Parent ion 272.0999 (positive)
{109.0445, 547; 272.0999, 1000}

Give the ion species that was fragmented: [M+H]+
What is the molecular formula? C15H11F2N3
The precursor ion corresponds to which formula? C15H12F2N3+
Give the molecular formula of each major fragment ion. 109.0445 C7H6F+
Annotated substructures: benzene ring, pyrimidine, aryl fluoride
Compound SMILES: Fc1ccc(CNc2ncnc3ccc(F)cc23)cc1
What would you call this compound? Spautin-1
MS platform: Orbitrap ID-X
Collision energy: 20% (normalized)
